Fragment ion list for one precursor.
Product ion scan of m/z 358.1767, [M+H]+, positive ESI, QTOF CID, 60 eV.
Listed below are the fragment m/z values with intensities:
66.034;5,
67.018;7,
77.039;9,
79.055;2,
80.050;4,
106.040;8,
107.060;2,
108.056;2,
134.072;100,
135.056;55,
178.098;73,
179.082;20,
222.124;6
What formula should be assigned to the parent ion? C19H24N3O4+. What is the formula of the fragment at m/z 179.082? C9H11N2O2+. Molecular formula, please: C19H23N3O4. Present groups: amide, methoxy, benzene ring, pyrazole. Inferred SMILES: COc1ccc2c(c1)CN(C(=O)c1n[nH]c3c1CC(C)OC3C)CCO2.
